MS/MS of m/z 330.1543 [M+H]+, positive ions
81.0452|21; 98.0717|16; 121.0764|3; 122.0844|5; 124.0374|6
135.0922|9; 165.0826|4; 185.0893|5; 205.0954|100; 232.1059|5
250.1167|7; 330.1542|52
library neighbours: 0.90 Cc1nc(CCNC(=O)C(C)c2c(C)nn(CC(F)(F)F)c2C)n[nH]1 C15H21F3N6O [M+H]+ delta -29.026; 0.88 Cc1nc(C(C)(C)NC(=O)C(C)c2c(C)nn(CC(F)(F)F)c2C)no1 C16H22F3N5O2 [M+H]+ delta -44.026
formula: C14H18F3N5O
fragments: 250.1167 C10H15F3N3O+; 232.1059 C10H13F3N3+; 205.0954 C9H12F3N2+; 165.0826 C9H10FN2+; 135.0922 C8H11N2+; 121.0764 C7H9N2+; 98.0717 C4H8N3+; 81.0452 C4H5N2+
groups: amide; imidazole; pyrazole; trifluoromethyl
name: 2-[3,5-dimethyl-1-(2,2,2-trifluoroethyl)-1H-pyrazol-4-yl]-N-[(1H-imidazol-2-yl)methyl]propanamide
smiles: Cc1nn(CC(F)(F)F)c(C)c1C(C)C(=O)NCc1ncc[nH]1
instrument: Bruker timsTOF Pro 2
collision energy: stepped 20/40/60 eV
ccs: 174.6
